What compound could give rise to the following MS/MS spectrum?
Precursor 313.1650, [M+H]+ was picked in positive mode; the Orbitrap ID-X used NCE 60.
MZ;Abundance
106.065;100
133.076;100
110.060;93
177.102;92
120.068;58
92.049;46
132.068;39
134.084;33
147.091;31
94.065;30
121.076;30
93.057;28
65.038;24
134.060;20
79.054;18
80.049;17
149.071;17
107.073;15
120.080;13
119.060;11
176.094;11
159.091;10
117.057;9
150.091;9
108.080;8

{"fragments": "177.102 C10H13N2O+, 133.076 C8H9N2+, 120.068 C7H8N2+", "formula": "C17H20N4O2", "groups": "amide, pyridine, morpholine", "smiles": "Cc1cccc(C(=O)NCc2cccc(N3CCOCC3)n2)n1"}
